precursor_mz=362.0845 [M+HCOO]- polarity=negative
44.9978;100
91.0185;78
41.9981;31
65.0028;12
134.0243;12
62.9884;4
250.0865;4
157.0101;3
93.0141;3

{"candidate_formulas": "C17H13F2NO3 (-0.2 ppm), C14H18Cl2FN3 (+0.4 ppm), C10H19ClF2N3O2P (-2.7 ppm), C12H16F5NOS (-3.1 ppm), C10H10F3N7O2 (+4.7 ppm); 31 CHNOPSFCl formulas within 5 ppm", "formula": "C17H13F2NO3", "fragments": "250.0865 C16H12NO2-; 157.0101 C7H3F2O2-; 134.0243 C7H4NO2-; 91.0185 C6H3O-; 65.0028 C4HO-; 62.9884 CFO2-; 44.9978 CHO2-; 41.9981 CNO-", "diagnostic_ions": "41.9981 = cyanate", "smiles": "O=C(NC1Cc2ccccc2C1)c1ccc2c(c1)OC(F)(F)O2", "instrument": "Orbitrap ID-X", "collision_energy": "60% (normalized)"}
